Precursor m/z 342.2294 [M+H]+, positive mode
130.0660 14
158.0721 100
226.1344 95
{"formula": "C19H27N5O", "smiles": "CC(C)NC(=O)CNCc1cn(C2CCCC2)nc1-c1ccccn1", "instrument": "Bruker timsTOF Pro 2", "collision_energy": "40 eV", "ccs": "191.2"}
